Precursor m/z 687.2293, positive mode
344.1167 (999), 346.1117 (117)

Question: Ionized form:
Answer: [2M+H]+
Question: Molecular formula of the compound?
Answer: C16H17N5O2S
Question: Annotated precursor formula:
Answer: C32H35N10O4S2+
Question: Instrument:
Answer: Bruker timsTOF Pro 2
Question: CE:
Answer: 40 eV
Question: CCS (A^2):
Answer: 246.7
